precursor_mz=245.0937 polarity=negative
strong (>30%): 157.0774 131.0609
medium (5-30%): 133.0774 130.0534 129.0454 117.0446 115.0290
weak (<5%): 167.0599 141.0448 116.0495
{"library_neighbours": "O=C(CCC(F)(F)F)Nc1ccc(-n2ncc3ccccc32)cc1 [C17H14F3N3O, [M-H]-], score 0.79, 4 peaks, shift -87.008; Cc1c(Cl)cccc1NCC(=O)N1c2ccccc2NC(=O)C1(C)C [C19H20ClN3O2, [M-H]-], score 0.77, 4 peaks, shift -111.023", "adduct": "[M-H]-", "neutral_mass": "246.1004", "formula": "C13H14N2O3", "fragments": "157.0774 C10H9N2-; 133.0774 C8H9N2-; 131.0609 C8H7N2-; 129.0454 C8H5N2-; 117.0446 C7H5N2-", "smiles": "C(=O)(O)C1CC1C(=O)N1CCNc2ccccc21", "instrument": "Bruker timsTOF Pro 2", "collision_energy": "40 eV", "ccs": "170.8"}
